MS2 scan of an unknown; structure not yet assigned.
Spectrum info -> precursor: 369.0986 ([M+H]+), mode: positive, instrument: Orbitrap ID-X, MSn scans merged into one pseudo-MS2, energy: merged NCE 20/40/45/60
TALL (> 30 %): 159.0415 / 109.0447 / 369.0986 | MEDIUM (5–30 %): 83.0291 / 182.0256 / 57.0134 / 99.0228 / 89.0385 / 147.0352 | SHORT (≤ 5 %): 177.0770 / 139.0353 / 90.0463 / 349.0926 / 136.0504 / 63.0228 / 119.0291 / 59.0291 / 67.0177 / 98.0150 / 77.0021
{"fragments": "349.0926 C16H15F2N4OS+; 177.0770 C8H9N4O+; 159.0415 C8H6F3+; 139.0353 C8H5F2+; 119.0291 C8H4F+; 109.0447 C7H6F+; 89.0385 C7H5+", "formula": "C16H15F3N4OS", "smiles": "CCCc1cc(=O)nc2[nH]nc(SCc3cccc(C(F)(F)F)c3)n12"}
